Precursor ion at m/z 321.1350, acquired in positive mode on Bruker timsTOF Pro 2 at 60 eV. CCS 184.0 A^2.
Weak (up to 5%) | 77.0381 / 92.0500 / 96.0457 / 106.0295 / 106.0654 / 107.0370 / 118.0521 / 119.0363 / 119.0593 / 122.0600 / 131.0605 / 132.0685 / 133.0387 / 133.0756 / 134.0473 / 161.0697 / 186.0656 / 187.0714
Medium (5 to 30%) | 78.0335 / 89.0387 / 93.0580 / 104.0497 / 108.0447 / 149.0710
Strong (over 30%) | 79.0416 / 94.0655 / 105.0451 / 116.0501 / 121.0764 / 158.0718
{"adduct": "[M+H]+", "formula": "C18H16N4O2", "smiles": "N1(Cc2ccc(C#N)cc2)CCC(NC(=O)c2ccncc2)C1=O"}
